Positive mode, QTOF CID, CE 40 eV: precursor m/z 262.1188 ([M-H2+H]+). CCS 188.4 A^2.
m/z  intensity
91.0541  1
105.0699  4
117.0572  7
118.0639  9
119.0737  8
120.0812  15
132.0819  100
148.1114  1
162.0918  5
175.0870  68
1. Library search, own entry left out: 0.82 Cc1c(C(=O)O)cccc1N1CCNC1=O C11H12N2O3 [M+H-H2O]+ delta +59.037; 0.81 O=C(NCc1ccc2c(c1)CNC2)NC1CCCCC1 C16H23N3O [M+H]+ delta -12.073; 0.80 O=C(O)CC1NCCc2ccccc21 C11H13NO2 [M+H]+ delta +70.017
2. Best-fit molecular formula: C13H17N3O3
3. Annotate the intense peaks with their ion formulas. 175.0870 C10H11N2O+, 132.0819 C9H10N+, 119.0737 C8H9N+, 118.0639 C8H8N+, 117.0572 C8H7N+
4. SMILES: CC(NC(=O)c1ccc(N2CCCC2)nc1)C(=O)O
